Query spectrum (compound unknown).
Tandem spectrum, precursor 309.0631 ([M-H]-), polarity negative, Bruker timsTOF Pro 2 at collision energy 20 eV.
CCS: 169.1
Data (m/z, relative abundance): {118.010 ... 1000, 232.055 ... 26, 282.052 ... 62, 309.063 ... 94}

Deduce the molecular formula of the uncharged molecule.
C13H12F2N4OS
Which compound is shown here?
N-{[5-(difluoromethyl)-1,2-oxazol-3-yl]methyl}-2-ethylthieno[2,3-d]pyrimidin-4-amine
Connectivity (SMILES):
CCc1nc(NCc2cc(C(F)F)on2)c2ccsc2n1
